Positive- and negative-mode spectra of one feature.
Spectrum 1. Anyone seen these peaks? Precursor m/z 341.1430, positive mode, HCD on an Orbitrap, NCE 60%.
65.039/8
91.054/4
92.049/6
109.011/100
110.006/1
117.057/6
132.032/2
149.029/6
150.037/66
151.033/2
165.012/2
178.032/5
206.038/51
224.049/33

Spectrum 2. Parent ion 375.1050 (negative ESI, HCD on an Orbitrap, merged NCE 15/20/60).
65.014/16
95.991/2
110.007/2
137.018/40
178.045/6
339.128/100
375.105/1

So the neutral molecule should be 340.1357 from 341.1430 as [M+H]+, 340.1356 from 375.1050 as [M+Cl]-.
1. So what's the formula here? C18H20N4OS
2. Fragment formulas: from the [M+Cl]- precursor, 339.128 C18H19N4OS-; 178.045 C8H8N3S-; 65.014 C3HN2-
3. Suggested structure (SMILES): O=C(NCCCc1ccccc1)c1cc(-c2sc(C)nc2C)[nH]n1
